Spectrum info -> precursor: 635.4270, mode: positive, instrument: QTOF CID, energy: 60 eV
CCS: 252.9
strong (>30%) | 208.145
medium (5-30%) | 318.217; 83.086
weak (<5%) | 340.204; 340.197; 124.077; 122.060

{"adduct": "[2M+H]+", "formula": "C18H27N3O2", "smiles": "N1(C(=O)C2CCCCC2)CCN(Cc2ccn(C)c(=O)c2)CC1"}
